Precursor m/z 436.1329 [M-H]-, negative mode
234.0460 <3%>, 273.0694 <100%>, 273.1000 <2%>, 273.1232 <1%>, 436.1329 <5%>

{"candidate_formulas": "C13H27ClF2N5O5P (-1.1 ppm), C23H23N3O4S (-1.7 ppm), C16H28N3O7PS (+3.7 ppm); 108 CHNOPSFCl formulas within 5 ppm", "formula": "C23H23N3O4S", "fragments": "273.0694 C14H13N2O2S-", "groups": "amide, methoxy, benzene ring, imidazole, thiazole", "smiles": "CCOc1ccccc1NC(=O)Cc1csc2nc(-c3ccc(OC)c(OC)c3)cn12", "name": "2-[6-(3,4-DIMETHOXYPHENYL)IMIDAZO[2,1-B][1,3]THIAZOL-3-YL]-N-(2-ETHOXYPHENYL)ACETAMIDE", "instrument": "Orbitrap ID-X", "collision_energy": "NCE 20%"}
